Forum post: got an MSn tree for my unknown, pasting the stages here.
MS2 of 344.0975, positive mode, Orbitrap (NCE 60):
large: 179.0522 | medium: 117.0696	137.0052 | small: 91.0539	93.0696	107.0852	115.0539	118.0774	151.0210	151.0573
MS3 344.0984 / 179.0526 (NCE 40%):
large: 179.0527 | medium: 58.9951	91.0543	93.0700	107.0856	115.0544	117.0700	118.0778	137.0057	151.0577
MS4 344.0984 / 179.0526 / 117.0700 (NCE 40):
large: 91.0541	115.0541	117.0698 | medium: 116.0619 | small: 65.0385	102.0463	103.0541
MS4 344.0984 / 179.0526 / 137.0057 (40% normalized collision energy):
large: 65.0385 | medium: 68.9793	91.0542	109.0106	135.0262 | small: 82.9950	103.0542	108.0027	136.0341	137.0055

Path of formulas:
C15H22NO4S2+, minus C5H11NO3S gives C10H11OS+, minus CH2OS gives C9H9+
C15H22NO4S2+, minus C5H11NO3S gives C10H11OS+, minus C3H6 gives C7H5OS+
1. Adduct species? [M+H]+
2. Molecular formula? C15H21NO4S2
3. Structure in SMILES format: CC1CCc2sc(C(=O)NS(=O)(=O)CC3CCCO3)cc2C1
